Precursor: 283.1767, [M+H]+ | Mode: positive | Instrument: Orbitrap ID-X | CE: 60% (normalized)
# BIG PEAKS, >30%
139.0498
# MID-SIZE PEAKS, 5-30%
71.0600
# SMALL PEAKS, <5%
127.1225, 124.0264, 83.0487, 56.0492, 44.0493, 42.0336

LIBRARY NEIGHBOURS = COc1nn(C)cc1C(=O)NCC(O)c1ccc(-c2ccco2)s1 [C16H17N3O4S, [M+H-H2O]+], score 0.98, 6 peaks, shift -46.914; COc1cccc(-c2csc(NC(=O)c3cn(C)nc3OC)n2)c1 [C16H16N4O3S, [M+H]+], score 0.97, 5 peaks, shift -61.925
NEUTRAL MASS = 282.1692
CANDIDATE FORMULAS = C13H22N4O3 (+0.8 ppm), C11H24F2N4S (+1.6 ppm), C10H23FN4O4 (-3.2 ppm), C8H23ClN8O (+3.9 ppm)
FORMULA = C13H22N4O3
GROUPS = amide, alcohol, methoxy, tertiary amine, piperazine, pyrazole
SMILES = Cn1cc(C(=O)N2CCN(CC(C)O)CC2)c(OC)n1
